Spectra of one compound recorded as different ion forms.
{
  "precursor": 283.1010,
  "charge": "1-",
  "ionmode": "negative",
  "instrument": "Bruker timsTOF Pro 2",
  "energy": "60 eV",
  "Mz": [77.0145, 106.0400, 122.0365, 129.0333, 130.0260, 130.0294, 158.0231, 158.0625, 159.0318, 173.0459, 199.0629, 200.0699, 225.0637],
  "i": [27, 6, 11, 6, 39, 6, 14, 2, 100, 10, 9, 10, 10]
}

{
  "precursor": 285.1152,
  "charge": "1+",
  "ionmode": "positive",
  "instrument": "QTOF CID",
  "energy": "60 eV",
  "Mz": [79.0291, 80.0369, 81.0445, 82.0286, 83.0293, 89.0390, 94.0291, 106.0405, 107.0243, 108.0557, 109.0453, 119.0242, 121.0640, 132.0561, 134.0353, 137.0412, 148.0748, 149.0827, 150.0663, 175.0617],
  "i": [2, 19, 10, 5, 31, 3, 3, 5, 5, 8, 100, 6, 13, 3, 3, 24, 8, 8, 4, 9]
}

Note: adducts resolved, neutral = 284.1083 from 283.1010 as [M-H]-; 284.1079 from 285.1152 as [M+H]+.
Q: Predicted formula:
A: C15H13FN4O
Q: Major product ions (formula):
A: from the [M+H]+ precursor, 175.0617 C8H7N4O+; 149.0827 C7H9N4+; 137.0412 C8H6FO+; 121.0640 C8H9O+; 109.0453 C7H6F+
Q: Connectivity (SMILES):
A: Cc1nc2ccc(NC(=O)c3ccc(F)c(C)c3)cn2n1
Q: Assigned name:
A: 4-fluoro-3-methyl-N-{2-methyl-[1,2,4]triazolo[1,5-a]pyridin-6-yl}benzamide
